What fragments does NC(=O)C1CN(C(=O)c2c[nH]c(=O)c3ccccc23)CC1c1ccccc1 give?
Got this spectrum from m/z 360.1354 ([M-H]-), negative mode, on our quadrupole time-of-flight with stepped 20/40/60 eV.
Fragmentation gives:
m/z 143.0381 intensity 2.7 ion C9H5NO-; m/z 144.0459 intensity 29.3 ion C9H6NO-; m/z 160.0770 intensity 2.1 ion C10H10NO-; m/z 169.0410 intensity 2.6 ion C10H5N2O-; m/z 187.0510 intensity 14.0 ion C10H7N2O2-; m/z 199.0514 intensity 29.9 ion C11H7N2O2-; m/z 317.1296 intensity 51.0 ion C20H17N2O2-; m/z 360.1353 intensity 100.0 ion C21H18N3O3-
